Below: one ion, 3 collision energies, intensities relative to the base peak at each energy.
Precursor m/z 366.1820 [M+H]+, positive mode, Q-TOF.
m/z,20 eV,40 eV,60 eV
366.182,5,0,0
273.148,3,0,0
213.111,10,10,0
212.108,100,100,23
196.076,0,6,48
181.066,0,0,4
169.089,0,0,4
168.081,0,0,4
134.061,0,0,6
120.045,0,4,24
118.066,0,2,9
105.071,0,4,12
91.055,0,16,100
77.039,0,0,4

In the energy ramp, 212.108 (C14H14NO+) starts as the base peak and 91.055 (C7H7+) ends as it.
1. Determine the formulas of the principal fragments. 212.108 C14H14NO+, 196.076 C13H10NO+, 120.045 C7H6NO+, 105.071 C8H9+, 91.055 C7H7+
2. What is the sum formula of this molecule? C21H23N3O3
3. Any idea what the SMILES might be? c1cccc(Oc2ccccc2N(C)Cc2noc(C3CCOCC3)n2)c1
